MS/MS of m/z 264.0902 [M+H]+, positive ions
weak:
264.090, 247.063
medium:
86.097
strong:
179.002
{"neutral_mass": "263.0825", "formula": "C13H14ClN3O", "fragments": "179.002 C8H4ClN2O+; 86.097 C5H12N+", "smiles": "CCC1(NC(=O)c2n[nH]c3ccc(Cl)cc23)CC1", "name": "5-chloro-N-(1-ethylcyclopropyl)-1H-indazole-3-carboxamide", "instrument": "Bruker timsTOF Pro 2", "collision_energy": "20 eV", "ccs": "160.1"}
